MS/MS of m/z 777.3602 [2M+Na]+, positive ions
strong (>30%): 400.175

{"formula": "C21H23N5O2", "fragments": "400.175 C21H23N5NaO2+", "instrument": "Bruker timsTOF Pro 2", "collision_energy": "20 eV", "ccs": "279.8"}
